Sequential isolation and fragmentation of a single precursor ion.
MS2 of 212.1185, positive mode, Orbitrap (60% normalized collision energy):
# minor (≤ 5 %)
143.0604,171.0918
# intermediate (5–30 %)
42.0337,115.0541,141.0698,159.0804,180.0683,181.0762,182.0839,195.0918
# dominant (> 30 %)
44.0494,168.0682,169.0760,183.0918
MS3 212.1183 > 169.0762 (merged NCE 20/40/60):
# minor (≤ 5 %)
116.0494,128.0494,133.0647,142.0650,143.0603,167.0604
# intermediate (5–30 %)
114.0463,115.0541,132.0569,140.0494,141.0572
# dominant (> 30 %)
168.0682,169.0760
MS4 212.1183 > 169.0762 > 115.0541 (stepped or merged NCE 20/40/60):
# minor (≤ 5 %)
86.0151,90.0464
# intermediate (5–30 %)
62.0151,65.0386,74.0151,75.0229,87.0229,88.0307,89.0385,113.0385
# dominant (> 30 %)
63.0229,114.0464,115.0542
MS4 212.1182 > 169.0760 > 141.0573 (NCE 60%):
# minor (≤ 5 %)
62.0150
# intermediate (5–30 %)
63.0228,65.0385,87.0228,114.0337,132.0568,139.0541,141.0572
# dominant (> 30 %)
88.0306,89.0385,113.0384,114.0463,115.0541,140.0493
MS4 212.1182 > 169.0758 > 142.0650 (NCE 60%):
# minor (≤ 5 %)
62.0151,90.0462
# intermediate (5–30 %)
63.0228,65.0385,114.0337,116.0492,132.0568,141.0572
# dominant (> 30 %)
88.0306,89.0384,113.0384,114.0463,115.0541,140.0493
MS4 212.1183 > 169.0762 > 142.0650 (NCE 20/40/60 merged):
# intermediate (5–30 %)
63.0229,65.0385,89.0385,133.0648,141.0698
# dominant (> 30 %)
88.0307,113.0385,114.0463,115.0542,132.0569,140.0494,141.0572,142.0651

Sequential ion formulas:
C13H14N3+ -(C2H5N)-> C11H9N2+ -(C2H2N2)-> C9H7+
C13H14N3+ -(C2H5N)-> C11H9N2+ -(CH2N)-> C10H7N+
C13H14N3+ -(C2H5N)-> C11H9N2+ -(CHN)-> C10H8N+
C13H14N3+ -(C2H5N)-> C11H9N2+ -(CHN)-> C10H8N+
1. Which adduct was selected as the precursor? [M+H]+
2. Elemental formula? C13H13N3
3. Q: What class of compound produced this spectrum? Organoheterocyclic compounds > Benzazepines
4. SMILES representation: c1cnc2cc3c(cc2n1)C1CNCC3C1
5. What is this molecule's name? Varenicline
